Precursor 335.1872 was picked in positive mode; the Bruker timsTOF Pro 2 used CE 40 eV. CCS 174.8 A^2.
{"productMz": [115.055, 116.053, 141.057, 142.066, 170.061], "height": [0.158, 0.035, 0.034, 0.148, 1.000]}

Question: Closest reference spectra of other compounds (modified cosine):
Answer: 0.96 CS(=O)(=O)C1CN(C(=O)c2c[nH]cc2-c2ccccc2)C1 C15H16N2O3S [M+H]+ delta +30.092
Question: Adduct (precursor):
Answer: [M+H]+
Question: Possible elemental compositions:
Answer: C20H22N4O (+1.7 ppm), C10H20F2N10O (+2.9 ppm), C18H32Cl2O (-9.3 ppm); 33 CHNOPSFCl formulas within 10 ppm
Question: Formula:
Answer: C20H22N4O
Question: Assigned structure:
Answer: C(#N)C1(c2ccc(C(=O)N3CCCC(c4ccnn4C)C3)cc2)CC1
